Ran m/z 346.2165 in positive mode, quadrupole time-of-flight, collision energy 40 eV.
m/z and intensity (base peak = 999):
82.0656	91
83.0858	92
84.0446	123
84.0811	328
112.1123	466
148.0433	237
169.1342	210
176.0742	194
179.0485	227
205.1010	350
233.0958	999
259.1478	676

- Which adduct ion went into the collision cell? [M+H]+
- What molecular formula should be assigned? C16H31N3O3S
- Structure, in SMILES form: CC1(C)CCCN(S(=O)(=O)N2CCC(N3CCOCC3)CC2)C1
